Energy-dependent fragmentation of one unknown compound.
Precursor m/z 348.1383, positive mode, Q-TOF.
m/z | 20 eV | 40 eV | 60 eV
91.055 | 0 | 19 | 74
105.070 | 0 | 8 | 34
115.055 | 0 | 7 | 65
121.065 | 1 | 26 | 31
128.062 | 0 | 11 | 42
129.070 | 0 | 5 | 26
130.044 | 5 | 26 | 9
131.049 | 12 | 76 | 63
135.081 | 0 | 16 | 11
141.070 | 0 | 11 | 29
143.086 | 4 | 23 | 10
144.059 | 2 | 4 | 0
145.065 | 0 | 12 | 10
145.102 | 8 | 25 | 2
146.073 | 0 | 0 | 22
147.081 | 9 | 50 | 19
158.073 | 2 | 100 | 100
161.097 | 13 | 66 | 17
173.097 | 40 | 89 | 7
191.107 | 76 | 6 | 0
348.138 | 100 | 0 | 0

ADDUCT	[M+H]+
FRAGMENTS	191.107 C12H15O2+, 173.097 C12H13O+, 161.097 C11H13O+, 147.081 C10H11O+, 145.102 C11H13+, 145.065 C10H9O+, 143.086 C11H11+, 141.070 C11H9+
FORMULA	C17H21N3O3S
SMILES	CCc1nnc(NC(=O)C2(c3ccccc3OC)CCOCC2)s1
